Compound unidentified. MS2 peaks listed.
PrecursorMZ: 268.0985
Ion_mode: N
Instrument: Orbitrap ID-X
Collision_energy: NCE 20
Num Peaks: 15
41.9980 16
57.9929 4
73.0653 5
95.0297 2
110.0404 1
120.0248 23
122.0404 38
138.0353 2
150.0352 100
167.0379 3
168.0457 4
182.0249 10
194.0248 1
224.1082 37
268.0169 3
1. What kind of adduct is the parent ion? [M-H]-
2. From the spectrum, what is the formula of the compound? C13H16FNO4
3. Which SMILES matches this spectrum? CC(C)(C)OC(=O)NC(C(=O)O)c1cccc(F)c1
